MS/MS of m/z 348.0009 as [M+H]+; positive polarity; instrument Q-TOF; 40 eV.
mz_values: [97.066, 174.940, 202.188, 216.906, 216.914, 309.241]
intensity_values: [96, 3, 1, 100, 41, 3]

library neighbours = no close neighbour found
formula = C13H15BrClNO3
smiles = C1COC(C)C1(O)CNC(=O)c1ccc(Br)cc1Cl
name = 4-bromo-2-chloro-N-[(3-hydroxy-2-methyloxolan-3-yl)methyl]benzamide
